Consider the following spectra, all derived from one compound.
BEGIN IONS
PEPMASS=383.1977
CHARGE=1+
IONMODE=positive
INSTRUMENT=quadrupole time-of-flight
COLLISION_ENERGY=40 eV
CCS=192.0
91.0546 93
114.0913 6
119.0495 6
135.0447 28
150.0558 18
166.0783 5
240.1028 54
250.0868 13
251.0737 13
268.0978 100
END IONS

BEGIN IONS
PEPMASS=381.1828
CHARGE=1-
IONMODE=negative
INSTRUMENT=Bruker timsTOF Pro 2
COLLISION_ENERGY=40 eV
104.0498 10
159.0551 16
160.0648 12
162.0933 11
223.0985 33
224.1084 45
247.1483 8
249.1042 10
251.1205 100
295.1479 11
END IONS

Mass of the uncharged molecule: 382.1904 from 383.1977 as [M+H]+; 382.1901 from 381.1828 as [M-H]-.
Best-fit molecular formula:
C22H26N2O4
Peak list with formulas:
from the [M-H]- precursor, 295.1479 C18H19N2O2-; 251.1205 C16H15N2O-; 224.1084 C15H14NO-; 162.0933 C10H12NO-; 160.0648 C9H8N2O-
Annotation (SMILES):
CC1CN(Cc2ccc(C(=O)NCc3ccc(C(=O)O)cc3)cc2)CC(C)O1
